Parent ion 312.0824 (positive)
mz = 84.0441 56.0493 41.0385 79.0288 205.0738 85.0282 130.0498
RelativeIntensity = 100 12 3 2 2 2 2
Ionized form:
[M+H]+
From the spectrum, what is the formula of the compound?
C12H13N3O7
Ion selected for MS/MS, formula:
C12H14N3O7+
Structure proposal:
O=C(O)c1cc(NC(=O)CCC(N)C(=O)O)ccc1[N+](=O)[O-]
Instrument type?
Orbitrap ID-X
Which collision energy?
NCE 60%
